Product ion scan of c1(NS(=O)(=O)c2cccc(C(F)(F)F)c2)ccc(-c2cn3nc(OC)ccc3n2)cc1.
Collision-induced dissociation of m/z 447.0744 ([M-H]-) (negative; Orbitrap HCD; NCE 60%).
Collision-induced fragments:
> 115.0295 6
> 145.0264 42 C7H4F3-
> 161.0212 8
> 207.0668 7
> 208.9881 100
> 223.0618 52
> 224.0694 7
> 261.0635 12
> 325.0257 63
> 352.0927 8
> 367.0805 13
> 368.0883 22
> 403.0479 7 C18H10F3N4O2S-
> 416.0562 9 C19H11F3N4O2S-
> 431.0414 5 C19H10F3N4O3S-
> 432.0504 20 C19H11F3N4O3S-
